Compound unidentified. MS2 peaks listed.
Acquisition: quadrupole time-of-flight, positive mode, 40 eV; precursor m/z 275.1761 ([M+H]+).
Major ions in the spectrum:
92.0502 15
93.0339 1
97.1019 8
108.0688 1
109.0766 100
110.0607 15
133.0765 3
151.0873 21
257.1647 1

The [M+H]+ assignment implies a neutral mass of 275.1761 - 1.0073 = 274.1688 Da.
The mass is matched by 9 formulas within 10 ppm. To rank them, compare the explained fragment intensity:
C16H22N2O2 +2.5 ppm, 99%
C9H19FN8O +8.2 ppm, 98%
C9H22N8S 0.0 ppm, 75%
Coverage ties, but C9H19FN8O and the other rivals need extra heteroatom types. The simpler C16H22N2O2 is right (+2.5 ppm; RDBE 7).
Top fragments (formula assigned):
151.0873 C8H11N2O+, loss of C8H12O
110.0607 C6H8NO+, loss of C10H15NO
109.0766 C6H9N2+, loss of C10H14O2
97.1019 C7H13+, loss of C9H10N2O2
92.0502 C6H6N+, loss of C10H17NO2
Note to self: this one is CC(=O)Nc1cccc(NC(=O)CC2CCCCC2)c1, C16H22N2O2.
